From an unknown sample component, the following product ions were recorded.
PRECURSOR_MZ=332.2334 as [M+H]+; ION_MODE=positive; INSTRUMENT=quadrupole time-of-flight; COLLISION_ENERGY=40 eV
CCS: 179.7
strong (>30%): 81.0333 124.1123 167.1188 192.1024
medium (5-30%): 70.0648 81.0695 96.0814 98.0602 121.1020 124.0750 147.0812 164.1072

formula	C19H29N3O2
smiles	O=C(NC1CCN(C2CC2)CC1)N1CCCCCC1c1ccco1
